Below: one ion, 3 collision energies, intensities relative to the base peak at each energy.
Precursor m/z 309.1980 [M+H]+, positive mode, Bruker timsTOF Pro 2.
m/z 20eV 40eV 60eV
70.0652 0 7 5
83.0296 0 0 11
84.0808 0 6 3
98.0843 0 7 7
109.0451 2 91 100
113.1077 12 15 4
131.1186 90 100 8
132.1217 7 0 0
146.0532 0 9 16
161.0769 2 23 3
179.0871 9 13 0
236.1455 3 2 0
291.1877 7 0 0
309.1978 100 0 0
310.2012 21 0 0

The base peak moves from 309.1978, C17H26FN2O2+, at the lowest energy to 109.0451, C7H6F+, at the highest.
Question: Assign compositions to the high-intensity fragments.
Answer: 179.0871 C11H12FO+; 161.0769 C11H10F+; 146.0532 C10H7F+; 131.1186 C6H15N2O+; 113.1077 C6H13N2+; 109.0451 C7H6F+
Question: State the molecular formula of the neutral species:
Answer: C17H25FN2O2
Question: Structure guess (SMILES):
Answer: CC(CC(=O)N1CCN(C)CC1CO)Cc1cccc(F)c1
